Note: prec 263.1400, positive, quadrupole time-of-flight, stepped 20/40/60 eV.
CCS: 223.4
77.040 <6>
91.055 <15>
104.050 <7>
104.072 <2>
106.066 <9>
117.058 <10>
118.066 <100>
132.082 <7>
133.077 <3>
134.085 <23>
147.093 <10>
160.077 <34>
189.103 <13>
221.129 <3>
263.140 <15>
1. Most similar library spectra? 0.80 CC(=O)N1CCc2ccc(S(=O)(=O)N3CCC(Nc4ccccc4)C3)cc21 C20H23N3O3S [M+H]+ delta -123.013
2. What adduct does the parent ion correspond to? [M+H]+
3. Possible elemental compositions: C7H18N8OS (+1.1 ppm), C13H23ClO3 (-3.2 ppm), C14H18N2O3 (+3.7 ppm); 13 CHNOPSFCl formulas within 10 ppm
4. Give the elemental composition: C14H18N2O3
5. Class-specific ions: 77.040 = phenyl
6. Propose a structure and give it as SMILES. CCOC(=O)CNC1CC(=O)N(c2ccccc2)C1
7. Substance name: ethyl 2-[(5-oxo-1-phenylpyrrolidin-3-yl)amino]acetate
